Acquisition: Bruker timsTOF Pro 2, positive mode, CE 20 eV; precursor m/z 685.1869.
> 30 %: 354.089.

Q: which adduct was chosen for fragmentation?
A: [2M+Na]+
Q: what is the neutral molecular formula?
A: C16H17N3O3S
